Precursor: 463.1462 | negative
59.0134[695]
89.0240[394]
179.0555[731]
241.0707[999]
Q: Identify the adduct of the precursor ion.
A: [M-H]-
Q: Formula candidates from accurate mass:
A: C19H28O13 (+1.0 ppm), C19H32Cl2F2O6 (-2.0 ppm), C15H27F3N4O7S (-3.8 ppm), C14H22F2N10O4S (+4.4 ppm), C21H25F5N2O2S (-4.8 ppm); 148 CHNOPSFCl formulas within 5 ppm
Q: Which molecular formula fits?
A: C19H28O13
Q: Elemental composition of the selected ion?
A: C19H27O13-
Q: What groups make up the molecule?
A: carboxylic acid; ester; alcohol; methoxy; glycoside
Q: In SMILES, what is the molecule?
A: COC(=O)C1=COC(OC2OC(CO)C(O)C(O)C2O)C(C(C)OC(C)=O)C1CC(=O)O
Q: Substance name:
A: Diderroside
Q: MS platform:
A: Orbitrap ID-X
Q: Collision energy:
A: NCE 15
